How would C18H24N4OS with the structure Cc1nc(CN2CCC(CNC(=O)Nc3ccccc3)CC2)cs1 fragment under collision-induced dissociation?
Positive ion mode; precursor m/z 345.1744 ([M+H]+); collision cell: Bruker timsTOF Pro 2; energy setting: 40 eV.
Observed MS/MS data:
70.996 5
96.082 3
98.097 2
112.022 100
139.087 3
209.112 7
252.118 26
CCS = 185.2
